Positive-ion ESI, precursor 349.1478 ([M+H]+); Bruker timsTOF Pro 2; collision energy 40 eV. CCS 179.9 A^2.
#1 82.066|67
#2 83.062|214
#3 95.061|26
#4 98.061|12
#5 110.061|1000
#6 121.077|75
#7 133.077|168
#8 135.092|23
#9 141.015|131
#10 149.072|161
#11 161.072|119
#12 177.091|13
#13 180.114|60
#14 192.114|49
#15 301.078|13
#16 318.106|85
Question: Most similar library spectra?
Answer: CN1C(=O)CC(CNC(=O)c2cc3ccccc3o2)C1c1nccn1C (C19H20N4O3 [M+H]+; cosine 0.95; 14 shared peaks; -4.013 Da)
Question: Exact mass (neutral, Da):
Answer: 348.1398
Question: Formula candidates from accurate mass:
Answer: C19H22ClFN2O (+0.2 ppm), C17H18F2N4O2 (+2.1 ppm), C14H22ClF5N2 (+3.9 ppm), C12H24F3N2O4P (-5.9 ppm), C15H28Cl2F2O2 (-8.4 ppm); 73 CHNOPSFCl formulas within 10 ppm
Question: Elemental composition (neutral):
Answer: C17H18F2N4O2
Question: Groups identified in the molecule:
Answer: amide, lactam, benzene ring, imidazole, aryl fluoride
Question: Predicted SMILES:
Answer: CN1C(=O)CC(CNC(=O)c2cccc(F)c2F)C1c1nccn1C
